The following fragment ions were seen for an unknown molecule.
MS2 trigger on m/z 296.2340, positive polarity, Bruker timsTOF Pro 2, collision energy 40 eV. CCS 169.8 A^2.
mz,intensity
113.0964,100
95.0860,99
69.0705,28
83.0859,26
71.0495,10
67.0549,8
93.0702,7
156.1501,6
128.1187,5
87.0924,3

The [M+H]+ assignment implies a neutral mass of 296.2340 - 1.0073 = 295.2267 Da.
Against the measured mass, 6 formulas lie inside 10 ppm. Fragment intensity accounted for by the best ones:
C9H29N9S +0.2 ppm, 61%
C16H29N3O2 +2.5 ppm, 100%
C11H27F2N7 -9.7 ppm, 61%
Note: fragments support C16H29N3O2 best. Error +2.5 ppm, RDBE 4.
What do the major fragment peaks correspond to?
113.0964 C7H13O+, loss of C9H17N3O
95.0860 C7H11+, loss of C9H19N3O2
93.0702 C7H9+, loss of C9H21N3O2
83.0859 C6H11+, loss of C10H19N3O2
71.0495 C4H7O+, loss of C12H23N3O
69.0705 C5H9+, loss of C11H21N3O2
67.0549 C5H7+, loss of C11H23N3O2
Result: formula C16H29N3O2, SMILES CCC1(C(=O)N2CCN(C3CCNC3)CC2)CCOCC1
